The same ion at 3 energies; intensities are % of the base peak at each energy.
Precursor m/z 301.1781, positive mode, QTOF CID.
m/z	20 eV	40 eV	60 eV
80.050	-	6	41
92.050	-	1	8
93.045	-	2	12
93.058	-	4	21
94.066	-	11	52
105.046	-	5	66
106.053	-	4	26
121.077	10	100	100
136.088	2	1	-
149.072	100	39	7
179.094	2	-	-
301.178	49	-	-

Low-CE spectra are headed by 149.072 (C8H9N2O+); high-CE spectra are headed by 121.077 (C7H9N2+).
ADDUCT	[M+H]+
FRAGMENTS	149.072 C8H9N2O+, 121.077 C7H9N2+, 105.046 C6H5N2+, 93.058 C6H7N+, 93.045 C5H5N2+
FORMULA	C15H20N6O
SMILES	n1cc(C(=O)NCc2nnc(C)n2C2CC2)c(C2CC2)n1C
